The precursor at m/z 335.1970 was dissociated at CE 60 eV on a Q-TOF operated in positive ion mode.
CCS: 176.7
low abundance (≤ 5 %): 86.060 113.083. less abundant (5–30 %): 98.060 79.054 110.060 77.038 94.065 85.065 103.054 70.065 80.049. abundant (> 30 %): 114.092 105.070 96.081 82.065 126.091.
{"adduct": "[M+H]+", "formula": "C18H26N2O4", "groups": "carboxylic acid; amide; methoxy; tertiary amine; benzene ring; pyrrolidine", "smiles": "COCC1(C(=O)O)CCCN1CC(=O)N(C)Cc1ccccc1C", "name": "2-(methoxymethyl)-1-({methyl[(2-methylphenyl)methyl]carbamoyl}methyl)pyrrolidine-2-carboxylic acid"}
